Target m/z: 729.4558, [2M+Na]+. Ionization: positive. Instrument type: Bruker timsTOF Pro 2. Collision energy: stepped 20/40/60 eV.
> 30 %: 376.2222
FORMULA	C19H27N7
FRAGMENTS	376.2222 C19H27N7Na+
